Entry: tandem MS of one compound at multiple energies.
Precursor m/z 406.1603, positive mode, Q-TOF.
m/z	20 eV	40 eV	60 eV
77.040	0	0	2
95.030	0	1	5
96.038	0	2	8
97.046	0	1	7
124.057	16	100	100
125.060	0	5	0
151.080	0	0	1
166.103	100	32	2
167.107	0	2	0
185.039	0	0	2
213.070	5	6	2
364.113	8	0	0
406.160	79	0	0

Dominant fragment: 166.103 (C10H13FN+) at low energy, 124.057 (C7H7FN+) at high energy.
- Precursor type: [M+H]+
- Major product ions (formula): 166.103 C10H13FN+, 124.057 C7H7FN+
- Composition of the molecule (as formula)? C20H24FN3O3S
- Candidate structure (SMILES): CC(C)N(CC(=O)N1c2ccc(S(N)(=O)=O)cc2CC1C)c1ccc(F)cc1
- What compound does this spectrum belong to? 1-{2-[(4-fluorophenyl)(propan-2-yl)amino]acetyl}-2-methyl-2,3-dihydro-1H-indole-5-sulfonamide
